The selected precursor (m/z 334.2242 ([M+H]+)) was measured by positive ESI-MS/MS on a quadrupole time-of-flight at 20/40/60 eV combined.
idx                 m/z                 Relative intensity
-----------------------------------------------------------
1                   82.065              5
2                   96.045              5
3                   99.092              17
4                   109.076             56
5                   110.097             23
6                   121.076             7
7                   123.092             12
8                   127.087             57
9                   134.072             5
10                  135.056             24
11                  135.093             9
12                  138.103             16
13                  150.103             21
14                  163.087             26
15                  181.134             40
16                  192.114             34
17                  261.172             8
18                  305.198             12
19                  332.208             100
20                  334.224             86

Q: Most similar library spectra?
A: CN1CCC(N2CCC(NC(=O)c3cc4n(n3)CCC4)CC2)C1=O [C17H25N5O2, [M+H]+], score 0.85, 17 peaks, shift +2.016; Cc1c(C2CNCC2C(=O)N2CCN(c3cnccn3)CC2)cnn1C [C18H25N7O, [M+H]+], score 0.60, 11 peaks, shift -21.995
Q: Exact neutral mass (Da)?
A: 333.2165
Q: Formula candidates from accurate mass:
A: C17H27N5O2 (+1.3 ppm), C12H28ClN9 (+3.9 ppm), C12H27F4N5O (+5.3 ppm), C17H32FNO2S (+9.4 ppm), C12H25F2N9 (-9.5 ppm); 12 CHNOPSFCl formulas within 10 ppm
Q: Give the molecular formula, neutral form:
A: C17H27N5O2
Q: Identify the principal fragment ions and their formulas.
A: 181.134 C10H17N2O+, 127.087 C6H11N2O+, 109.076 C6H9N2+
Q: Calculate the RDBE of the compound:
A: 7
Q: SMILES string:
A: CCN1CCCN(C(=O)C2CNCC2c2cnn(C)c2C)CC1=O
Q: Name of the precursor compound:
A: 4-[(3R,4S)-4-(1,5-dimethyl-1H-pyrazol-4-yl)pyrrolidine-3-carbonyl]-1-ethyl-1,4-diazepan-2-one
